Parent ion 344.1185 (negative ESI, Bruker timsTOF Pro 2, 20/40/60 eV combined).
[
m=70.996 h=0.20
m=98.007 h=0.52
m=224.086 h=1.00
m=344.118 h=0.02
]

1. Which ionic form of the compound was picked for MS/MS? [M-H]-
2. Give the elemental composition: C16H19N5O2S
3. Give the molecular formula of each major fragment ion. 224.086 C10H14N3OS-, 98.007 C4H4NS-
4. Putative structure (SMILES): n1ccc(NC(=O)N2CCC(NC(=O)c3scnc3C)CC2)cc1
